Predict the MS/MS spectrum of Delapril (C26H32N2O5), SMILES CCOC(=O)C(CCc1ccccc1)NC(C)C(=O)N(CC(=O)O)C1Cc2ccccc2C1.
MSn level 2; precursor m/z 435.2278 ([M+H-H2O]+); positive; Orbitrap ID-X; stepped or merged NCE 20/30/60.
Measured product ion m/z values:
[56.0492,3] C3H6N+
[91.0538,43] C7H7+
[115.0538,8] C9H7+
[117.0694,100] C9H9+
[129.0654,16] C5H9N2O2+
[245.1281,69] C14H17N2O2+
[361.1911,4] C23H25N2O2+
[389.1862,4] C24H25N2O3+
